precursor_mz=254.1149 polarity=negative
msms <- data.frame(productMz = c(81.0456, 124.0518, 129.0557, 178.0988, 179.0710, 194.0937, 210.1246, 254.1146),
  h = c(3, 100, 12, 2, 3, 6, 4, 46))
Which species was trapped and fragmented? [M-H]-
Which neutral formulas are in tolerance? C11H17N3O4 (+1.1 ppm), C12H18FN3S (+6.4 ppm), C10H20F2NO2P (+8.6 ppm), C9H14FN7O (-8.7 ppm); 15 CHNOPSFCl formulas within 10 ppm
Empirical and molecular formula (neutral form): C11H17N3O4
Determine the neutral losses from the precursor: CO2 (carbon dioxide) to 210.1246, C2H4O2 (acetic acid) to 194.0937
What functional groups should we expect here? carboxylic acid; amide; methoxy; pyrazole
Please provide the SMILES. COCC(C)(CC(=O)O)NC(=O)c1cc(C)[nH]n1
MS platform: Bruker timsTOF Pro 2
Which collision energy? stepped 20/40/60 eV
Collision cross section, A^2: 160.0
